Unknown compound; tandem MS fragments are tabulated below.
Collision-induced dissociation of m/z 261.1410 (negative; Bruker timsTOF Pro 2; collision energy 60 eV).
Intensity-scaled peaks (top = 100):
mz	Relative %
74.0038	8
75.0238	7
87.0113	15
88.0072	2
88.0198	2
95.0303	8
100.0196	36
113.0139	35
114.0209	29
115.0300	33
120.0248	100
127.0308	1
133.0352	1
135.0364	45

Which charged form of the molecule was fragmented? [M-H]-
What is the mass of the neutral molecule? 262.1481
Parent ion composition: C15H18FN2O-
Fragment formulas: 135.0364 C7H4FN2-; 120.0248 C7H3FN-; 115.0300 C7H3N2-; 114.0209 C7H2N2-; 113.0139 C7HN2-; 100.0196 C7H2N-; 95.0303 C6H4F-; 87.0113 C6HN-
Deduce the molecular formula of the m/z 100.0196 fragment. C7H2N-
From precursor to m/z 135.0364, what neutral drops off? C8H14O
What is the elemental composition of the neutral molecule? C15H19FN2O
Report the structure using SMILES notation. N#Cc1c(F)cccc1NCC(O)C1CCCCC1
